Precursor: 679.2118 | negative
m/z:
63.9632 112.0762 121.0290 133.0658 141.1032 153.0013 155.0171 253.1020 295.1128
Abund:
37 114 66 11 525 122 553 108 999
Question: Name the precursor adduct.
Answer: [2M-H]-
Question: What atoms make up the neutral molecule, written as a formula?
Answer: C15H20N2O5S
Question: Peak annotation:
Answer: 155.0171 C7H7O2S-; 153.0013 C7H5O2S-; 141.1032 C7H13N2O-; 121.0290 C7H5O2-; 112.0762 C6H10NO-
Question: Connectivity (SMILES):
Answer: O=C(O)CC(=O)NC1CCN(S(=O)(=O)Cc2ccccc2)CC1
Question: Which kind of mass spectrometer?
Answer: Bruker timsTOF Pro 2
Question: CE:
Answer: 60 eV
Question: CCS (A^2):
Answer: 246.5
